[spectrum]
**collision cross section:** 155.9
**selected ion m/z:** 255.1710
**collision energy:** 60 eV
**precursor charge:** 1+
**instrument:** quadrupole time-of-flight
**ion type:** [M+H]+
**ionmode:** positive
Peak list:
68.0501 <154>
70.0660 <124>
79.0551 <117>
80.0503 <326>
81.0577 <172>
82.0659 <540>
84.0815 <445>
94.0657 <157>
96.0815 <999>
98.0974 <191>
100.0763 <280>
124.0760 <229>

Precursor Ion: C13H23N2O3+
Formula: C13H22N2O3
Smiles: COCC(=O)N1CCCC(N2CCCCC2=O)C1
